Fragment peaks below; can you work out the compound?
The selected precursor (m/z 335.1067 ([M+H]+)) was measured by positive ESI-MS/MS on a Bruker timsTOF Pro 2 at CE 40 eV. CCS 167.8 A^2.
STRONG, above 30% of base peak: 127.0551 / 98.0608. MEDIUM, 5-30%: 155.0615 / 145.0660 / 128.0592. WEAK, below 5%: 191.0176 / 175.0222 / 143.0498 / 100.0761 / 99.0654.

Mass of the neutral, [M+H]+ basis: 335.1067 - 1.0073 = 334.0994 Da
88 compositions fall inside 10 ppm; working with C16H18N2O4S (+2.1 ppm; RDBE 9).
Explaining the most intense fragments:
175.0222 C10H7OS+, loss of C6H12N2O3
127.0551 C10H7+, loss of C6H12N2O4S
100.0761 C5H10NO+, loss of C11H9NO3S
98.0608 C5H8NO+, loss of C11H11NO3S
Parts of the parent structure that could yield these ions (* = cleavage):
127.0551 *c1cccc2ccccc12
100.0761 *C1C(C)OCCN1*
98.0608 *C1C(C)OCCN1*
All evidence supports C16H18N2O4S with the connectivity CC1OCCN(S(=O)(=O)c2cccc3ccccc23)C1C(N)=O.
